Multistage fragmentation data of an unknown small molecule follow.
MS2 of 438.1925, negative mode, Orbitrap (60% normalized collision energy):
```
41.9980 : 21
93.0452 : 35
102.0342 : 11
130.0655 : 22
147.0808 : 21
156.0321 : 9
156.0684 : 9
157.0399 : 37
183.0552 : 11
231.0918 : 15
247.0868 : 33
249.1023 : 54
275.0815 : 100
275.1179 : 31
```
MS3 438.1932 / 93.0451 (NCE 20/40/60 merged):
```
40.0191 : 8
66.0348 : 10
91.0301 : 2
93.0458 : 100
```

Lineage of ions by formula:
C26H24N5O2-, minus C21H19N3O2 gives C5H5N2-
- What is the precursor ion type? [M-H]-
- Give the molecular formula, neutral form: C26H25N5O2
- Compound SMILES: c1cccnc1N1CCN(C(=O)c2[nH]c3ccccc3c2NC(=O)c2cccc(C)c2)CC1
